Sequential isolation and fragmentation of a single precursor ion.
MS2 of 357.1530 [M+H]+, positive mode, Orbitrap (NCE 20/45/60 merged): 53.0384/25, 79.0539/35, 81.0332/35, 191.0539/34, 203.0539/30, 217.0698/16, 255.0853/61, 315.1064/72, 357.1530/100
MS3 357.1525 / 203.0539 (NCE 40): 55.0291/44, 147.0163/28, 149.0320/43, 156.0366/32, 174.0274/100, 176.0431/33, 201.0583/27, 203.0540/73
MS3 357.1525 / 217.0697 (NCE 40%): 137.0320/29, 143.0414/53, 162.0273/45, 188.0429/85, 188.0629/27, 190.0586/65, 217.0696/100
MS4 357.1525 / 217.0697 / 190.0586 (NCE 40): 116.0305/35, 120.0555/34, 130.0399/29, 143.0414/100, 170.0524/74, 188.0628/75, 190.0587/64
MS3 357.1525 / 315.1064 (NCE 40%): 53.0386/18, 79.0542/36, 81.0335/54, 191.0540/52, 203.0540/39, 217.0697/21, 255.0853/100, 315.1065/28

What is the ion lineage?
C16H20F3N4O2+, minus C9H14O2 gives C7H6F3N4+
C16H20F3N4O2+, minus C8H12O2 gives C8H8F3N4+, minus CHN gives C7H7F3N3+
C16H20F3N4O2+, minus C3H6 gives C13H14F3N4O2+
Q: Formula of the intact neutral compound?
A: C16H19F3N4O2
Q: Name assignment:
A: Ketohexokinase inhibitor 1
Q: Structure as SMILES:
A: CC1CCN1c1nc(N2CC3C(CC(=O)O)C3C2)cc(C(F)(F)F)n1
